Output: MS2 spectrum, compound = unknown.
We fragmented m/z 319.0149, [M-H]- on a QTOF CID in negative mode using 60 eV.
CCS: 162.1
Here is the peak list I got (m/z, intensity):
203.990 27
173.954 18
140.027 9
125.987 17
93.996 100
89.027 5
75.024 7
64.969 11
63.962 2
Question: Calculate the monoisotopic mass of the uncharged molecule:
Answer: 320.0234
Question: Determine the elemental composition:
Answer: C11H13ClN2O5S
Question: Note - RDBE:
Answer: 6
Question: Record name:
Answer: 3-(N-methyl-3-carbamoyl-5-chlorobenzenesulfonamido)propanoic acid
Question: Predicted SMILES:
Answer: CN(CCC(=O)O)S(=O)(=O)c1cc(Cl)cc(C(N)=O)c1
